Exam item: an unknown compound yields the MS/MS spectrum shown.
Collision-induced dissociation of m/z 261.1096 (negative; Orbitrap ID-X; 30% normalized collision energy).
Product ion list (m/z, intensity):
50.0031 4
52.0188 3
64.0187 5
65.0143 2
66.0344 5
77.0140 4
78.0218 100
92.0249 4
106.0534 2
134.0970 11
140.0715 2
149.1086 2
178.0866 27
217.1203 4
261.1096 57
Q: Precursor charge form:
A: [M-H]-
Q: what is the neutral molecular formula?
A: C11H14N6O2
Q: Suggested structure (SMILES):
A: O=C(O)CC1CCCN(c2ccc3nnnn3n2)C1
